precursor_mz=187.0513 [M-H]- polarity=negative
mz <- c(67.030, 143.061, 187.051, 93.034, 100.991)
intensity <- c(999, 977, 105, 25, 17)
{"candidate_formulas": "C10H8N2O2 (0.0 ppm), C7H12ClF3 (+3.3 ppm), C5H9ClN6 (+4.5 ppm), C5H11F3N2S (-4.9 ppm)", "formula": "C10H8N2O2", "fragments": "143.061 C9H7N2-, 67.030 C3H3N2-", "neutral_losses": "CO2 (carbon dioxide) to 143.061", "groups": "carboxylic acid, benzene ring, imidazole", "name": "3-(1H-imidazol-1-yl)benzoic acid", "smiles": "O=C(O)c1cccc(-n2ccnc2)c1", "instrument": "Orbitrap ID-X", "collision_energy": "merged NCE 20/30/60"}
